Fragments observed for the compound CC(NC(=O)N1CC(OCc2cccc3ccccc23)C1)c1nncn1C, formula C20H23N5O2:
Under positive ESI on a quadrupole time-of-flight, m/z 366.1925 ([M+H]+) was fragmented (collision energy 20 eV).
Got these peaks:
strong (>30%): 153.0773 214.1227
medium (5-30%): 110.0715 141.0706 155.0859 167.0859 179.0860 196.1123 197.0967 366.1926
